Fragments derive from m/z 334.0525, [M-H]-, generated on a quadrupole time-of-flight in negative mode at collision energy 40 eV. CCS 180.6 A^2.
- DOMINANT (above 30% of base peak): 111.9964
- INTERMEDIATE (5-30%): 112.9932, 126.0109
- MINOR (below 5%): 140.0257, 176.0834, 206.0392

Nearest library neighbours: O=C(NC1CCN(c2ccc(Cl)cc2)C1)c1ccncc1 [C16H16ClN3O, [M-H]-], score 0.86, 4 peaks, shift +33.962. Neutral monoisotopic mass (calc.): 335.0592. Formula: C16H15Cl2N3O. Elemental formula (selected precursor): C16H14Cl2N3O-. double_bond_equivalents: 10. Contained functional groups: amide, aniline nitrogen, benzene ring, pyridine, pyrrolidine, aryl chloride. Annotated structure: O=C(NC1CCN(c2cccc(Cl)c2)C1)c1ccncc1Cl.
